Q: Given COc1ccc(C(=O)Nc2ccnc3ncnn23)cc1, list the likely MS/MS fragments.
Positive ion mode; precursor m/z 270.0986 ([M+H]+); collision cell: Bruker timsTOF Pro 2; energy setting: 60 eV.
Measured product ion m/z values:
| m/z | rel. int. | ion |
|---|---|---|
| 135.044 | 25 | C8H7O2+ |
| 107.049 | 20 | C7H7O+ |
| 92.026 | 72 |  |
| 79.054 | 4 | C6H7+ |
| 77.038 | 100 | C6H5+ |
| 64.031 | 2 | C5H4+ |
| 63.023 | 4 | C5H3+ |
Collision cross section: 161.8
